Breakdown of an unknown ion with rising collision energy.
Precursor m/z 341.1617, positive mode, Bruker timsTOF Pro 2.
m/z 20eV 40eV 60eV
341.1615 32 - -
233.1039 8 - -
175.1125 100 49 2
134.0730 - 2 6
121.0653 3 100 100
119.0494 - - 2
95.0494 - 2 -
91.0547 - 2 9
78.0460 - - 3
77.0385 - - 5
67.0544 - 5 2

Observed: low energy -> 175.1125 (C12H15O+) base peak; high energy -> 121.0653 (C8H9O+) base peak.
Question: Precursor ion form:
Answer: [M+H]+
Question: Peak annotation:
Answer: 175.1125 C12H15O+, 121.0653 C8H9O+
Question: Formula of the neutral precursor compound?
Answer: C18H20N4O3
Question: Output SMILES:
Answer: COc1ccc(C2(c3nc(Cc4noc(C)n4)no3)CCCC2)cc1
